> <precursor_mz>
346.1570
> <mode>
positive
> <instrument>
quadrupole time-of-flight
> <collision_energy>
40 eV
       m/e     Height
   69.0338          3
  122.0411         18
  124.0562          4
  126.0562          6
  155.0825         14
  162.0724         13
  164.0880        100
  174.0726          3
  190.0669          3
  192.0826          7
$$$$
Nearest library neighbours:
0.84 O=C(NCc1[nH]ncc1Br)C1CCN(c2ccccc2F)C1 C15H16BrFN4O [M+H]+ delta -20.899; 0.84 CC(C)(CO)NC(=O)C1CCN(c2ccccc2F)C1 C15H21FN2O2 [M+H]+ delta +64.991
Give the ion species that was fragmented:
[M+H]+
Predicted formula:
C18H20FN3O3
What's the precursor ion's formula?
C18H21FN3O3+
DBE:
10
Groups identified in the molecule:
amide, alcohol, aniline nitrogen, benzene ring, pyrrolidine, aryl fluoride
In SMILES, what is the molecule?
O=C(C1CCN(c2ccccc2F)C1)N1CC(c2cc(CO)on2)C1
